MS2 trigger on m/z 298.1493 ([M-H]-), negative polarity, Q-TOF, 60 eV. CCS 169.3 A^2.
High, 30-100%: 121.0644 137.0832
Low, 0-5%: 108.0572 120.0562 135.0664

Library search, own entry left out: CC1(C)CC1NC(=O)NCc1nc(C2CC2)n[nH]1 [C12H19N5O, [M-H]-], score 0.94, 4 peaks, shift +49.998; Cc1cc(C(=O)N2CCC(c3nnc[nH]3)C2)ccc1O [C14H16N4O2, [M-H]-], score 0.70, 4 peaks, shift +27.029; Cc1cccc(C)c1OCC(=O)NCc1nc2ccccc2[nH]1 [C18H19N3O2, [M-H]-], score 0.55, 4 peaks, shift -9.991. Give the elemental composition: C13H19F2N5O. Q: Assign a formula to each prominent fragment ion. 137.0832 C6H9N4-; 108.0572 C5H6N3-. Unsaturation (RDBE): 6. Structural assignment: O=C(NCc1nc(C2CC2)n[nH]1)NC1CCC(F)(F)CC1. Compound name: 3-[(3-cyclopropyl-1H-1,2,4-triazol-5-yl)methyl]-1-(4,4-difluorocyclohexyl)urea.
